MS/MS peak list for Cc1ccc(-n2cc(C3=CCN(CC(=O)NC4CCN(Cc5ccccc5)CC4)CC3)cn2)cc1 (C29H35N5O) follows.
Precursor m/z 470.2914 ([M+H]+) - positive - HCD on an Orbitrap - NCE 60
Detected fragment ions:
Product m/z	intensity	Annotation
82.0652	60	C5H8N+
91.0543	999	C7H7+
94.0652	53	C6H8N+
118.0652	106	C8H8N+
172.1124	259	C12H14N+
174.1281	299	C12H16N+
191.1545	37	C12H19N2+
211.1233	245	C14H15N2+
